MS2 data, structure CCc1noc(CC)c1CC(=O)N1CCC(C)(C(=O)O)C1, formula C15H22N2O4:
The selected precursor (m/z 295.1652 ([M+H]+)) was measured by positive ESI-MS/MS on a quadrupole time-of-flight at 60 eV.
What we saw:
abundant (30-100%) | 84.0819 [C5H10N+] 82.0662 [C5H8N+]
less abundant (5-30%) | 80.0506 [C5H6N+] 77.0396 [C6H5+] 94.0656 [C6H8N+] 110.0611 [C6H8NO+] 110.0968 [C7H12N+] 91.0556
Collision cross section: 170.6
